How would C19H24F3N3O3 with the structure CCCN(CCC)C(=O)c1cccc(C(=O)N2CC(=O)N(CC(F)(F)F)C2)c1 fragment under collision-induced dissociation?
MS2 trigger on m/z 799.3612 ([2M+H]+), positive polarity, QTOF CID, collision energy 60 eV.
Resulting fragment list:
Mass I
133.029 4
160.039 3
232.134 100
261.160 13
299.064 31
